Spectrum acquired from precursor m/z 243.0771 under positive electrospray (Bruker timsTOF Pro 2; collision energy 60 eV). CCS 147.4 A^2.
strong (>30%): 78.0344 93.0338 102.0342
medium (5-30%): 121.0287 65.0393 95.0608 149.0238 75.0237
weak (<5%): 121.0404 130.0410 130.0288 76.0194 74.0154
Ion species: [M+H]+
Give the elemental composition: C13H10N2O3
Output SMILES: O=C(O)c1ccccc1C(=O)Nc1ccccn1
